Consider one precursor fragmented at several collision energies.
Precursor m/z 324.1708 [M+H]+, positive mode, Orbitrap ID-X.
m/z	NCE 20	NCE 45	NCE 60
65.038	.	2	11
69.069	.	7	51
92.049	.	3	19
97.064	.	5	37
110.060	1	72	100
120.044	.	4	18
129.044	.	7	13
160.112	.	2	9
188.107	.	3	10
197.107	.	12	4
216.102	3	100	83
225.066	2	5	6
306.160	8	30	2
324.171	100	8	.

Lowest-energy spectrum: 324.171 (C19H22N3O2+) on top. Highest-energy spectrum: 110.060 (C6H8NO+) on top.
Assigned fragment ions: 306.160 C19H20N3O+; 216.102 C13H14NO2+; 197.107 C13H13N2+; 188.107 C12H14NO+; 129.044 C8H5N2+; 120.044 C7H6NO+; 110.060 C6H8NO+; 97.064 C6H9O+
Formula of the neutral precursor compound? C19H21N3O2
Proposed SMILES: Cc1ccnc(NC(=O)c2cccc(NC(=O)C3CCCC3)c2)c1
